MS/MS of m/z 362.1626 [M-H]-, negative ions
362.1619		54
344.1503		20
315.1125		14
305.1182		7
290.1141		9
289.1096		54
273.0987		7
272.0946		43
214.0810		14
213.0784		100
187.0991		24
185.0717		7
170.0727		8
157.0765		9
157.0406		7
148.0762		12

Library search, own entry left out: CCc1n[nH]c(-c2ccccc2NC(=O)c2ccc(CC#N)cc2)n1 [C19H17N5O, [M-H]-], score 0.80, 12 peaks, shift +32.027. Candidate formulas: C20H21N5O2 (+1.0 ppm), C15H22ClN9 (+3.3 ppm), C12H26ClN9S (-6.0 ppm); 56 CHNOPSFCl formulas within 10 ppm. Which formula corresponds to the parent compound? C20H21N5O2. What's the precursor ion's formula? C20H20N5O2-. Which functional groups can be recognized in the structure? amide; benzene ring. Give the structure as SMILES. CCc1n[nH]c(-c2ccccc2NC(=O)c2ccc(CNC(C)=O)cc2)n1. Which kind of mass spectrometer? Bruker timsTOF Pro 2. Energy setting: 40 eV. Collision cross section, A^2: 199.2.
